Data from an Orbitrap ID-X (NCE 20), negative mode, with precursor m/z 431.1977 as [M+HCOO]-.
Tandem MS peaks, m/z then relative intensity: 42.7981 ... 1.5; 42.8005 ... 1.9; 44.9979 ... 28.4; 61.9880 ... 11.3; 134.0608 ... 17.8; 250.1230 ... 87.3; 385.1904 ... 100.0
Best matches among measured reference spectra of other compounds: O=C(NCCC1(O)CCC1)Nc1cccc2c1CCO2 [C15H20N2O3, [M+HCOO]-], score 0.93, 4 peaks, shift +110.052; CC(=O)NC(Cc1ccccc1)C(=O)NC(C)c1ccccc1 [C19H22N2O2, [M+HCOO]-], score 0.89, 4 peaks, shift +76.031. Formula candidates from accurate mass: C25H26N2O2 (+0.2 ppm), C12H31ClN8O2S (+4.1 ppm), C11H31N8O3PS (+4.5 ppm); 39 CHNOPSFCl formulas within 5 ppm. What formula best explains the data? C25H26N2O2. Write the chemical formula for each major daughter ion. 385.1904 C25H25N2O2-; 250.1230 C17H16NO-; 134.0608 C8H8NO-. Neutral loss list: CH2O2 (formic acid from the adduct) to 385.1904. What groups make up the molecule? amide; benzene ring. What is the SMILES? Cc1ccc(CNC(=O)C(Cc2ccccc2)NC(=O)c2ccc(C)cc2)cc1.
